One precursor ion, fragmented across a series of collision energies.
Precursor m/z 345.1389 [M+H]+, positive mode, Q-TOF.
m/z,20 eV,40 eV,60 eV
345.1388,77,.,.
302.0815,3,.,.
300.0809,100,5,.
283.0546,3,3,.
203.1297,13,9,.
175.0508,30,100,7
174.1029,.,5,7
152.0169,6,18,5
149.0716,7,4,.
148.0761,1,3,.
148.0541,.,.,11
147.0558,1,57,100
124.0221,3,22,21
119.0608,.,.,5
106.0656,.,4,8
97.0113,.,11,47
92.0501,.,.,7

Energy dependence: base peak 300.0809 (C15H14N3O2S+) at low CE -> 147.0558 (C8H7N2O+) at high CE.
For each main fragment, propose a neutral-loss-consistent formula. 300.0809 C15H14N3O2S+, 175.0508 C9H7N2O2+, 152.0169 C7H6NOS+, 147.0558 C8H7N2O+, 124.0221 C6H6NS+
Chemical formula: C17H20N4O2S
Inferred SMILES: CN(C)Cc1ccc(C(N)=O)cc1NC(=O)c1scnc1C1CC1
